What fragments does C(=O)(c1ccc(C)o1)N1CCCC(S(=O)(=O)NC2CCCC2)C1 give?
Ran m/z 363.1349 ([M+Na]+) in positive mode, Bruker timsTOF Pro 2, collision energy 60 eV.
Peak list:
74.014 50
75.023 60
109.028 999
111.000 523
111.004 70
112.996 169
138.989 64
138.995 358
138.998 75
140.987 104
140.991 87
140.993 51
